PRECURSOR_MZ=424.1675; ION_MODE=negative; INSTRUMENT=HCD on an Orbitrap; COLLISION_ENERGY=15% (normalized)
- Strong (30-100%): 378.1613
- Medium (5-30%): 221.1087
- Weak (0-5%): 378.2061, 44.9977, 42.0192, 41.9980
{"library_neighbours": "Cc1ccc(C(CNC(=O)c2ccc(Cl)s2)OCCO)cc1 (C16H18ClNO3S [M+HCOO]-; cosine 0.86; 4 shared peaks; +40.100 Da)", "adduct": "[M+HCOO]-", "formula": "C22H22FN3O2", "precursor_ion": "C23H23FN3O4-", "smiles": "O=C(NCc1c[nH]c(=O)c2ccccc12)N1CCCCC1c1ccc(F)cc1"}
